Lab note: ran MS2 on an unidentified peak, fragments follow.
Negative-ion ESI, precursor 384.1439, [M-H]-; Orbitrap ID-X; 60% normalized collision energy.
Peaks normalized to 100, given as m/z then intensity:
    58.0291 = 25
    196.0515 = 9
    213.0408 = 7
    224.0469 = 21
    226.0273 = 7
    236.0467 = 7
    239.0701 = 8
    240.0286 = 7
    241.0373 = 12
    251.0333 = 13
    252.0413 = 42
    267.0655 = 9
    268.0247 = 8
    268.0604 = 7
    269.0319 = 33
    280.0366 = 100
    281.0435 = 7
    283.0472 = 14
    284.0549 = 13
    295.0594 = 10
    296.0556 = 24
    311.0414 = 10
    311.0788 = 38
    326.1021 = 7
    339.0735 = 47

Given [M-H]-, one obtains M = 384.1439 + 1.0073 = 385.1512 Da.
Mass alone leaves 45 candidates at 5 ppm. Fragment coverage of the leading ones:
C15H24N5O5P -0.9 ppm, 86%
C13H27N3O8S -1.8 ppm, 88%
C19H25F2NO3S -3.0 ppm, 89%
C13H24F5NO6 -3.1 ppm, 88%
C21H23NO6 -3.5 ppm, 97%
Record: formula C21H23NO6; mass accuracy -3.5 ppm; RDBE 11; chosen by fragment support.
Sub-formulas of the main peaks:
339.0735 C18H13NO6-, loss of C3H9
311.0788 C17H13NO5-, loss of C4H9O
252.0413 C15H8O4-, loss of C6H14NO2
224.0469 C14H8O3-, loss of C7H14NO3
58.0291 C2H4NO-, loss of C19H18O5
Putative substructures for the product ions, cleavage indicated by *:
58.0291 *NC(C)=O
Pretty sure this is 3-Desmethylcolchicine, C21H23NO6, SMILES COc1c(O)cc2c(c1OC)-c1ccc(OC)c(=O)cc1C(NC(C)=O)CC2.
Identify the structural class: Tropones
